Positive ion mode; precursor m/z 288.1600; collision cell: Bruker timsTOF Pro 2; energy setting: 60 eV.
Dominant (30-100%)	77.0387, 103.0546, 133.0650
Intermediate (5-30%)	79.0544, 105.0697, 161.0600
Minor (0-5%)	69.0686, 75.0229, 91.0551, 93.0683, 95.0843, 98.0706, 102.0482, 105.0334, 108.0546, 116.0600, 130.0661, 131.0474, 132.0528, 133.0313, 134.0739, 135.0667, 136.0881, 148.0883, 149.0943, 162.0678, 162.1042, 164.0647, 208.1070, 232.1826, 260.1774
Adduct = [M+H-H2O]+
Candidate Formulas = C17H23NO4 (+1.9 ppm), C10H20F5N5 (-2.0 ppm), C15H20FN5O (-6.2 ppm), C17H24ClN3 (-8.5 ppm); 19 CHNOPSFCl formulas within 10 ppm
Formula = C17H23NO4
Precursor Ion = C17H22NO3+
Diagnostic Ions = 105.0334 = benzoyl; 91.0551 = benzyl/tropylium; 77.0387 = phenyl
Rdbe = 7
Smiles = C(C)C(CC)(CNC(=O)c1ccc2c(c1)CCOC2)C(=O)O
Name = 2-{[(3,4-dihydro-1H-2-benzopyran-6-yl)formamido]methyl}-2-ethylbutanoic acid
